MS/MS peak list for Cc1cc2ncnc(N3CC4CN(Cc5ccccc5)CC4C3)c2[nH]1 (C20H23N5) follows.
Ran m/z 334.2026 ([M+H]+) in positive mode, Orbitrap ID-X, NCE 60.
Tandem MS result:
big peaks (>30%): 91.054, 134.071
mid-size peaks (5-30%): 161.082, 173.082, 199.098, 201.113, 202.108
small peaks (<5%): 147.079, 149.082, 162.089, 185.082, 242.139, 334.204
